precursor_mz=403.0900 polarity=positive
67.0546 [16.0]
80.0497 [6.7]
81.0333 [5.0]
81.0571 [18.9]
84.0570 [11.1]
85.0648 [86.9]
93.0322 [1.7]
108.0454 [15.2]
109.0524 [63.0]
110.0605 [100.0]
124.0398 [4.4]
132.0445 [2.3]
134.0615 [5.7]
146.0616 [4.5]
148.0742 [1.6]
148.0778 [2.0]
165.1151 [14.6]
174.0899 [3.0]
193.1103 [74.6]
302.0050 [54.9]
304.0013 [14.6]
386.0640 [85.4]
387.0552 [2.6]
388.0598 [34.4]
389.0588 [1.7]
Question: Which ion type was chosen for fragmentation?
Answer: [M+NH4]+
Question: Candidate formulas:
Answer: C16H15ClF2N3O2P (+0.8 ppm), C10H17ClN5O7P (+2.0 ppm), C17H17ClFNO4S (+2.8 ppm), C16H6F3N7O2 (+6.9 ppm), C13H19Cl2FN3O3P (+9.5 ppm); 179 CHNOPSFCl formulas within 10 ppm
Question: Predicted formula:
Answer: C17H17ClFNO4S
Question: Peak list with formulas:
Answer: 386.0640 C17H18ClFNO4S+; 302.0050 C12H10ClFNO3S+; 110.0605 C6H8NO+; 85.0648 C5H9O+; 81.0571 C5H7N+
Question: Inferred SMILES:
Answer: O=S(=O)(Nc1cccc(OCC2CCCO2)c1)c1ccc(Cl)cc1F
Question: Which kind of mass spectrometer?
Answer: Bruker timsTOF Pro 2
Question: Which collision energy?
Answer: 20/40/60 eV combined
Question: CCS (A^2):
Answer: 188.8
